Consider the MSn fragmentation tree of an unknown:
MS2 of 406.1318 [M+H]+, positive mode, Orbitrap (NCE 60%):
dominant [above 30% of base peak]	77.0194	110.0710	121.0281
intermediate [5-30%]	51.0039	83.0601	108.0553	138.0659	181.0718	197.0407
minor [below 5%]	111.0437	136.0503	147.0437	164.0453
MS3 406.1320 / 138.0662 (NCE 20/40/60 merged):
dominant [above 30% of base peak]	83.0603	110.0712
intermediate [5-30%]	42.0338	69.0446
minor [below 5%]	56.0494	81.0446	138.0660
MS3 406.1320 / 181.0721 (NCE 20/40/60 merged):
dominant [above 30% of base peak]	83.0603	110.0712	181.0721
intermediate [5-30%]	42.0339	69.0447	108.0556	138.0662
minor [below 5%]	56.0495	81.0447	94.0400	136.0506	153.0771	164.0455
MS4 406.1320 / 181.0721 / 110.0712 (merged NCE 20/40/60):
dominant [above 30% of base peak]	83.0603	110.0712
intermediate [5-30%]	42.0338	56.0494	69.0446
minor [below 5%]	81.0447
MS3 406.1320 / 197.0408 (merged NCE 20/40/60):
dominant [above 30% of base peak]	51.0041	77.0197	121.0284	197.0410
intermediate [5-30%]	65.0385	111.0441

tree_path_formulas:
C18H18F2N5O4+, minus C12H10F2N2O3 gives C6H8N3O+
C18H18F2N5O4+, minus C11H9F2NO2 gives C7H9N4O2+, minus C2HNO2 gives C5H8N3+
C18H18F2N5O4+, minus C8H11N5O2 gives C10H7F2O2+
What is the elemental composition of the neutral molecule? C18H17F2N5O4
Which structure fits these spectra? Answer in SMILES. Cn1ccnc1C1(CNC(=O)c2ccc(OC3CC3(F)F)cc2)NC(=O)NC1=O
